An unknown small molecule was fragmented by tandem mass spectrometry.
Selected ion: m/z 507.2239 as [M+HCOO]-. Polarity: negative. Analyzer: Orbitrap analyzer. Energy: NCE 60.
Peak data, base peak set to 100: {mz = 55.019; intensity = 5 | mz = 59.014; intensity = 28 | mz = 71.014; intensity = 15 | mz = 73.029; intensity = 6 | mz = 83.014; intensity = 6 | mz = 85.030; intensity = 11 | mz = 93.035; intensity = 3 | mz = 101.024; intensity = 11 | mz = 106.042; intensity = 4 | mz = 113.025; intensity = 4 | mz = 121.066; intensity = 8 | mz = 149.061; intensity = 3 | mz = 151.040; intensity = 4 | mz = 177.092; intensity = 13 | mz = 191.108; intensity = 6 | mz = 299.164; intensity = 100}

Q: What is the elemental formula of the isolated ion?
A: C26H35O10-
Q: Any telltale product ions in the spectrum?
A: 113.025 = hexuronic-acid or hexose ring fragment, 59.014 = acetate or sugar cross-ring ion
Q: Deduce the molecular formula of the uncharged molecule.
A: C25H34O8
Q: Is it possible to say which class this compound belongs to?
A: Diarylheptanoids / Linear diarylheptanoids
Q: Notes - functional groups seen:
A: phenol; alcohol; glycoside; benzene ring
Q: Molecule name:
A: (2r,3r,4s,5s,6r)-2-[1,7-bis(4-hydroxyphenyl)heptan-3-yloxy]-6-(hydroxymethyl)oxane-3,4,5-triol
Q: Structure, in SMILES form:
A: OCC1OC(OC(CCCCc2ccc(O)cc2)CCc2ccc(O)cc2)C(O)C(O)C1O
